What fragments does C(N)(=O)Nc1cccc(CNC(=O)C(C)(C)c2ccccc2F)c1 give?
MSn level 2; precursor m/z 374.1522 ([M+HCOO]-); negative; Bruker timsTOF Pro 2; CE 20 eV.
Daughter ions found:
strong (>30%): 328.1472 [C18H19FN3O2-]
medium (5-30%): 291.1148 308.1404 [C18H18N3O2-] 285.1398 [C17H18FN2O-]
weak (<5%): 265.1329 [C17H17N2O-]
